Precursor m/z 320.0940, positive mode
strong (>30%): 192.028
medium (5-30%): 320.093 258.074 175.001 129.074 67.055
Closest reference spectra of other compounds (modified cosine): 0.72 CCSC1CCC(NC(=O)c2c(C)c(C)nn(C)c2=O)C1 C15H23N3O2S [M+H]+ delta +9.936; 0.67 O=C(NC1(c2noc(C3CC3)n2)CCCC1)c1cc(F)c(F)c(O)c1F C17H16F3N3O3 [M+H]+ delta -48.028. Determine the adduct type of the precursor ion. [M+H]+. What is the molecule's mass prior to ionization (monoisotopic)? 319.0854. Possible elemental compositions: C11H18ClN5O2S (-0.8 ppm), C14H16F3NO2S (+4.2 ppm), C15H15FN3O2P (-5.9 ppm), C11H20F3NO2S2 (-6.4 ppm), C17H13N5S (-7.7 ppm); 59 CHNOPSFCl formulas within 10 ppm. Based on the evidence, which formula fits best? C14H16F3NO2S. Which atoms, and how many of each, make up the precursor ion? C14H17F3NO2S+. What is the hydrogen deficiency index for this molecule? 6. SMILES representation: CCSC1CCC(NC(=O)c2cc(F)c(F)c(O)c2F)C1. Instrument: Bruker timsTOF Pro 2. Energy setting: 20 eV. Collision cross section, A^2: 167.4.
